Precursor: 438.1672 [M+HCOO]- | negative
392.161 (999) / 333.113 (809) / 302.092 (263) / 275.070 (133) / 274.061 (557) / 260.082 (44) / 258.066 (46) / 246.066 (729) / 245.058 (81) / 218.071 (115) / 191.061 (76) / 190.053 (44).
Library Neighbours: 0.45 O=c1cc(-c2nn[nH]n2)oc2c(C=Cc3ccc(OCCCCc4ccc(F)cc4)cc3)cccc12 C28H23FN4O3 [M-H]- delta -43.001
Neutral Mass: 393.1689
Formula: C22H23N3O4
Fragments: 392.161 C22H22N3O4-, 302.092 C18H12N3O2-, 274.061 C16H8N3O2-
Neutral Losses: CH2O2 (formic acid from the adduct) to 392.161
Class: Benzodiazines
Smiles: C#Cc1cccc(Nc2ncnc3cc(OCCOC)c(OCCOC)cc23)c1
Name: Erlotinib
Instrument: Orbitrap ID-X, MSn scans merged into one pseudo-MS2
Collision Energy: merged NCE 20/30/40/60
